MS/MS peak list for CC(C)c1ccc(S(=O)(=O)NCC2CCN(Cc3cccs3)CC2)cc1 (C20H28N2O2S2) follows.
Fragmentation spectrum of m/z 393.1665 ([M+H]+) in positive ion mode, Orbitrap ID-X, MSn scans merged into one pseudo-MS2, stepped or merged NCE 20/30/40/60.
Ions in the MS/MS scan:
STRONG (>30%): 53.039 [C4H5+] 97.010 [C5H5S+] 393.166 [C20H29N2O2S2+]
MEDIUM (5-30%): 44.979 96.081 [C6H10N+]
WEAK (<5%): 68.979 295.147 [C15H23N2O2S+]
